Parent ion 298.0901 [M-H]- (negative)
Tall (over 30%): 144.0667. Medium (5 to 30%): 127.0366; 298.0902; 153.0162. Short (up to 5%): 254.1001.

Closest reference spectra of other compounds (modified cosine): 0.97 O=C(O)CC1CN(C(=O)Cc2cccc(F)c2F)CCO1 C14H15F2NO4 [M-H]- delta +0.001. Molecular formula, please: C14H15F2NO4. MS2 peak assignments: 153.0162 C8H3F2O-; 144.0667 C6H10NO3-; 127.0366 C7H5F2-. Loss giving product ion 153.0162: C6H11NO3. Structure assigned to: 2-{4-[2-(2,5-difluorophenyl)acetyl]morpholin-2-yl}acetic acid. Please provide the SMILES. O=C(O)CC1CN(C(=O)Cc2cc(F)ccc2F)CCO1. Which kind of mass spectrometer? Bruker timsTOF Pro 2. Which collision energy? 20 eV. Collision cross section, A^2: 167.5.
